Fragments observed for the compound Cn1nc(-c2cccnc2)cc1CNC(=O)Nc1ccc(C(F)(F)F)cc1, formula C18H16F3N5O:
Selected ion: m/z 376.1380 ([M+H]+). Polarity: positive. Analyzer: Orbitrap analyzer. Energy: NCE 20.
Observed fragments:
Large: 356.1310, 376.1372
Medium: 142.0459, 215.0925
Small: 189.1130
